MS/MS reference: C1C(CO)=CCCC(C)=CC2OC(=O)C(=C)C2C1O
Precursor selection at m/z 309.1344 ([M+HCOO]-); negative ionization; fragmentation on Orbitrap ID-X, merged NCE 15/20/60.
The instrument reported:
BEGIN PEAKS
  44.9978 772
  84.0213 22
  85.0292 24
  99.0448 38
  201.1278 84
  219.1380 51
  263.1274 999
  309.1328 25
END PEAKS
